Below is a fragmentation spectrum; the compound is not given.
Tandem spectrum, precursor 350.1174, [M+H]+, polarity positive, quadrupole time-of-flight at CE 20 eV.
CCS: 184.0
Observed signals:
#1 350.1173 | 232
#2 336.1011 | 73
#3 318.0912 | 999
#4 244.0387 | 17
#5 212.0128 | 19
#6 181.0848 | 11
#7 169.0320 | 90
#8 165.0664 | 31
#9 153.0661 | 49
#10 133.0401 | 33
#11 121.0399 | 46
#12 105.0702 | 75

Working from [M+H]+: M = 350.1174 - 1.0073 = 349.1101 Da.
84 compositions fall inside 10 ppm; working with C16H19N3O4S (+1.4 ppm; RDBE 9).
Main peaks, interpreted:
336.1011 C15H18N3O4S+, loss of CH2
318.0912 C15H16N3O3S+, loss of methanol (CH4O)
169.0320 C8H9O2S+, loss of C8H11N3O2
153.0661 C7H9N2O2+, loss of C9H11NO2S
105.0702 C8H9+, loss of C8H11N3O4S
Q: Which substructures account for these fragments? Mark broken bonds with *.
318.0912 *C(=O)c1cc(C2CN(S(=O)(=O)c3ccc(C)cc3C)C2)n[nH]1
169.0320 *S(=O)(=O)c1ccc(C)cc1C
105.0702 *c1ccc(C)cc1C
We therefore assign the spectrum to COC(=O)c1cc(C2CN(S(=O)(=O)c3ccc(C)cc3C)C2)n[nH]1, a compound of formula C16H19N3O4S.
